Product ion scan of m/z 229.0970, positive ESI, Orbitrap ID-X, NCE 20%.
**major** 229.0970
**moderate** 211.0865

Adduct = [M+H]+
Formula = C13H12N2O2
Fragments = 211.0865 C13H11N2O+
Neutral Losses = H2O (water) to 211.0865
Smiles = O=C(O)c1cc(C2CC2)nn1-c1ccccc1
